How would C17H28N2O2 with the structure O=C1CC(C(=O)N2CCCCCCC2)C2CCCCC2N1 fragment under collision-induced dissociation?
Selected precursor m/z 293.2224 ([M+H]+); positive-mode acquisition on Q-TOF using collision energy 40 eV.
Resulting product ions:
67.0549  16 (C5H7+)
81.0701  18 (C6H9+)
109.1017  32 (C8H13+)
114.1282  100 (C7H16N+)
136.0762  34 (C8H10NO+)
152.1074  60 (C9H14NO+)
162.0919  15 (C10H12NO+)
180.1027  22 (C10H14NO2+)
Ion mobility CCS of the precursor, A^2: 171.0
